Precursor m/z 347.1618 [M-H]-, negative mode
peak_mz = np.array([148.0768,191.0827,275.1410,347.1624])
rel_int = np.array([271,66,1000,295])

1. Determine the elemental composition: C18H24N2O5
2. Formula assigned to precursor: C18H23N2O5-
3. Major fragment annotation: 275.1410 C15H19N2O3-; 191.0827 C10H11N2O2-; 148.0768 C9H10NO-
4. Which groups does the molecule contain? carboxylic acid; amide; benzene ring
5. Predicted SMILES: CC(=O)NCc1ccc(C(=O)N(CCC(=O)O)CC2CCCO2)cc1
6. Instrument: Bruker timsTOF Pro 2
7. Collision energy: 20/40/60 eV combined
8. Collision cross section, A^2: 184.3
